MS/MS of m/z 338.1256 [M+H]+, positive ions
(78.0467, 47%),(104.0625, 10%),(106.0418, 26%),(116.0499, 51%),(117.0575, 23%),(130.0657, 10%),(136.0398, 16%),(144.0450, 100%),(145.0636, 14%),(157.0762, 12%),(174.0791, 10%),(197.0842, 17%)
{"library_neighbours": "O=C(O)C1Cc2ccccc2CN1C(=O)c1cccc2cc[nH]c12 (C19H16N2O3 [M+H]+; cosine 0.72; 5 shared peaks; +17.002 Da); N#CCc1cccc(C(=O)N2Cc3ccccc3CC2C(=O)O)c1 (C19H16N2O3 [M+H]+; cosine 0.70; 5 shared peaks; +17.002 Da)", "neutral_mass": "337.1175", "candidate_formulas": "C17H15N5O3 (+2.5 ppm), C10H23F3N3O2PS (-5.2 ppm), C15H25Cl2NO3 (-8.4 ppm), C10H20N5O6P (+9.5 ppm); 59 CHNOPSFCl formulas within 10 ppm", "formula": "C17H15N5O3", "fragments": "197.0842 C11H9N4+; 144.0450 C9H6NO+; 136.0398 C7H6NO2+; 130.0657 C9H8N+; 117.0575 C8H7N+; 116.0499 C8H6N+; 104.0625 C8H8+; 78.0467 C6H6+", "smiles": "CN(Cc1ccc([N+](=O)[O-])cc1)C(=O)c1cccc(-n2ccnn2)c1", "name": "N-methyl-N-[(4-nitrophenyl)methyl]-3-(1H-1,2,3-triazol-1-yl)benzamide", "instrument": "Bruker timsTOF Pro 2", "collision_energy": "40 eV", "ccs": "173.4"}
